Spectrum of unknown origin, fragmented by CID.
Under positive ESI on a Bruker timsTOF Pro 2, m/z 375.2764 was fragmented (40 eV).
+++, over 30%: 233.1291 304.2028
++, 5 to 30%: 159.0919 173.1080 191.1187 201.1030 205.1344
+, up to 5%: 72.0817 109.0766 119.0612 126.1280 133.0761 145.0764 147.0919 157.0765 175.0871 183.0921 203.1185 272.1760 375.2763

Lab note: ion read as [M+H]+, so M = 375.2764 - 1.0073 = 374.2691 Da.
With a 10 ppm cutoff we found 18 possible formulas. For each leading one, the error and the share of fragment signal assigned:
C21H34N4O2 +2.5 ppm, 99%
C11H32F2N10O2 +3.6 ppm, 73%
C16H35ClN8 +4.8 ppm, 87%
Formula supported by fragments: C21H34N4O2, +2.5 ppm, RDBE 7.
Fragment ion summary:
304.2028 C17H26N3O2+, loss of pyrrolidine (C4H9N)
233.1291 C13H17N2O2+, loss of C8H18N2
205.1344 C12H17N2O+, loss of C9H18N2O
201.1030 C12H13N2O+, loss of C9H22N2O
191.1187 C11H15N2O+, loss of C10H20N2O
173.1080 C11H13N2+, loss of C10H22N2O2
159.0919 C10H11N2+, loss of C11H24N2O2
Substructure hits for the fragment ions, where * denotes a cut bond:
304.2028 *C(C)(C)CNC(=O)C1C2CCC1(c1ccnn1CCOC)C2
233.1291 *C(=O)C1C2CCC1(c1ccnn1CCOC)C2
205.1344 *C1C2CCC1(c1ccnn1CCOC)C2
201.1030 *CCn1nccc1C12CCC(C1)C2C(*)=O
ID: COCCn1nccc1C12CCC(C1)C2C(=O)NCC(C)(C)N1CCCC1  FORMULA: C21H34N4O2
